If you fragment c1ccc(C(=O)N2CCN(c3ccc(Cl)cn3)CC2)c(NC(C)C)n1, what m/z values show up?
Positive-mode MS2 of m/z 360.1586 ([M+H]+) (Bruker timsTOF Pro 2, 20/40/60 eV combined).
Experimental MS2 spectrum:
93.0453	17
103.0298	2
104.0502	3
121.0404	32
123.0563	5
145.0767	100
155.0381	3
163.0873	92
198.0800	2
318.1126	9
360.1594	69
CCS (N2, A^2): 184.5
